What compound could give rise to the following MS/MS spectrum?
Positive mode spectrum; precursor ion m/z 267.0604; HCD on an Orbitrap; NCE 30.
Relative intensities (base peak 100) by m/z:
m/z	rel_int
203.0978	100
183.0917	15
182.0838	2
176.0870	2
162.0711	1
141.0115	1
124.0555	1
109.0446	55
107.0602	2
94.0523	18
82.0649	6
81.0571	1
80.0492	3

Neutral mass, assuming [M+H]+: 267.0604 - 1.0073 = 266.0531 Da.
Within 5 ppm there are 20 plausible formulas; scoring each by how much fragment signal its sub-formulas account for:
C13H15O2PS +0.3 ppm, 50%
C9H12F2N2O3S -2.1 ppm, 42%
C12H11FN2O2S +2.2 ppm, 100%
C12H11FN2O2S accounts for m/z 109.0446 as C7H6F+, something the runner-up C13H15O2PS cannot do.
On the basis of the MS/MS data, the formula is C12H11FN2O2S (+2.2 ppm; 8 rings and double bonds).
Sub-formulas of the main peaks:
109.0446 C7H6F+, loss of C5H6N2O2S; fluorobenzyl
94.0523 C5H6N2+, loss of C7H6FO2S
80.0492 C5H6N+, loss of C7H6FNO2S
Fragment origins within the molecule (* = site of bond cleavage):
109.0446 *Cc1ccc(F)cc1
94.0523 *Nc1cccnc1
80.0492 *c1cccnc1
Conclusion: 1-(4-fluorophenyl)-N-(pyridin-3-yl)methanesulfonamide, C12H11FN2O2S, O=S(=O)(Cc1ccc(F)cc1)Nc1cccnc1.
